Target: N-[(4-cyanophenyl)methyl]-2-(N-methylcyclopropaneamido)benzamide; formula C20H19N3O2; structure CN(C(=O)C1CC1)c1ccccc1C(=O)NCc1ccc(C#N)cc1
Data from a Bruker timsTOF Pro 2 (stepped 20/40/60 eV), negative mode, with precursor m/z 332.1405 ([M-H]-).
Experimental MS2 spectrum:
strong (>30%): 264.114 [C16H14N3O-] 332.140 [C20H18N3O2-]
medium (5-30%): 85.030 102.035 [C7H4N-] 106.067 [C7H8N-] 116.051 [C8H6N-] 128.038 [C8H4N2-] 150.056 157.041 [C9H5N2O-] 199.087 [C12H11N2O-] 231.080 246.104 [C16H12N3-] 263.107 314.131 [C20H16N3O-]
weak (<5%): 157.053 [C10H7NO-] 172.076 [C11H10NO-] 174.092 [C11H12NO-] 198.079 [C12H10N2O-] 200.072 [C12H10NO2-] 230.071 [C15H8N3-]
CCS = 182.4
